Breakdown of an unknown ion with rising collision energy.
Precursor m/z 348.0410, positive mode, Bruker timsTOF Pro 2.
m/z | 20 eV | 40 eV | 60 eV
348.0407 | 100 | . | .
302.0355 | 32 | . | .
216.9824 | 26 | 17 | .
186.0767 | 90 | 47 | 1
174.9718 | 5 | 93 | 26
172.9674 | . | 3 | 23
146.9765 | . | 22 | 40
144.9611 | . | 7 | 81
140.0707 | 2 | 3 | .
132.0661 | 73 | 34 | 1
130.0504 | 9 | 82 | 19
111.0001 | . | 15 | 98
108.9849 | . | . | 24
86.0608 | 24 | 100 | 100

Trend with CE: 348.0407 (C14H16Cl2NO5+) dominant early, 86.0608 (C4H8NO+) dominant late.
1. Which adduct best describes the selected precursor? [M+H]+
2. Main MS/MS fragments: 302.0355 C13H14Cl2NO3+, 216.9824 C9H7Cl2O2+, 186.0767 C8H12NO4+, 174.9718 C7H5Cl2O+, 146.9765 C6H5Cl2+, 144.9611 C6H3Cl2+, 132.0661 C5H10NO3+, 130.0504 C5H8NO3+
3. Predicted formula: C14H15Cl2NO5
4. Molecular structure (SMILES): O=C(O)C1CN(C(=O)CCOc2cccc(Cl)c2Cl)CCO1
